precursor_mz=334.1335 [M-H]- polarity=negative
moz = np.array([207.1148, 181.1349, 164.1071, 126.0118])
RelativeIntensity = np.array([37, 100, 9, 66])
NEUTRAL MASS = 335.1401
FORMULA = C17H22ClN3O2
RDBE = 8
SMILES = O=C(Cc1ccc(Cl)cn1)NC1(C(=O)NCC2CC2)CCCC1
INSTRUMENT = Bruker timsTOF Pro 2
COLLISION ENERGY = 40 eV
CCS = 183.0
